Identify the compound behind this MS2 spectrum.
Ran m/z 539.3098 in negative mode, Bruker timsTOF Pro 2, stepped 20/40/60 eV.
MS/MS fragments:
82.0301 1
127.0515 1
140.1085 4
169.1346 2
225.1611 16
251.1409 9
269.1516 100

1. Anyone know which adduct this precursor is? [2M-H]-
2. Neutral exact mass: 270.1580
3. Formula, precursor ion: C26H43N4O8-
4. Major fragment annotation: 269.1516 C13H21N2O4-; 251.1409 C13H19N2O3-; 225.1611 C12H21N2O2-
5. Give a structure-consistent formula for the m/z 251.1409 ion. C13H19N2O3-
6. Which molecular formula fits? C13H22N2O4
7. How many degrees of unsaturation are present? 4
8. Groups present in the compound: carboxylic acid; amide; lactam
9. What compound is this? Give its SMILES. CC(C)CC(CNC(=O)C1CCC(=O)N1)CC(=O)O
